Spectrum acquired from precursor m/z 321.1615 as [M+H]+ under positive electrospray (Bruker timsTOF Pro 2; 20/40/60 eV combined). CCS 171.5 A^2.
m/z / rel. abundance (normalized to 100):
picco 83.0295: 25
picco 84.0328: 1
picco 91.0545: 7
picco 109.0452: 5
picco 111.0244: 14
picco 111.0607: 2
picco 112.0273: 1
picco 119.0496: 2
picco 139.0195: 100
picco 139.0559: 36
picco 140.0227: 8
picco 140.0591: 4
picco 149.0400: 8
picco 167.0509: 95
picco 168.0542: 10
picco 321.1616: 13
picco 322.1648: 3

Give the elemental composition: C17H21FN2O3
Which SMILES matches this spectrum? c1(C(=O)N2CCCC3C(=O)N(C)CC32)cccc(F)c1OCC
